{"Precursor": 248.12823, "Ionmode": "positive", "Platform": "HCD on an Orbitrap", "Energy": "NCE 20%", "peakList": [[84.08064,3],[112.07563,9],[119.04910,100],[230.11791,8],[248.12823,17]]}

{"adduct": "[M+H]+", "neutral_mass": "247.1208", "formula": "C14H17NO3", "groups": "carboxylic acid, amide, benzene ring, piperidine", "smiles": "Cc1ccc(C(=O)N2CCCC(C(=O)O)C2)cc1"}
